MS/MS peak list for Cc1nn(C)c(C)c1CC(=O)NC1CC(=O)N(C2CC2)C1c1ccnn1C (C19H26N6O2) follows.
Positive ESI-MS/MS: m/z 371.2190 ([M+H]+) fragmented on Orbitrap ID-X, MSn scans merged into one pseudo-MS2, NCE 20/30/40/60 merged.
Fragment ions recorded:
small: [95.060 [C5H7N2+],289.166 [C15H21N4O2+],119.060 [C7H7N2+],121.076 [C7H9N2+],147.079 [C8H9N3+]]
medium: [371.218 [C19H27N6O2+],151.086 [C8H11N2O+],204.113 [C11H14N3O+],176.118 [C10H14N3+],221.140 [C11H17N4O+],314.161 [C16H20N5O2+],164.082 [C8H10N3O+],138.102 [C7H12N3+],168.113 [C8H14N3O+]]
large: [123.091 [C7H11N2+],56.049 [C3H6N+]]
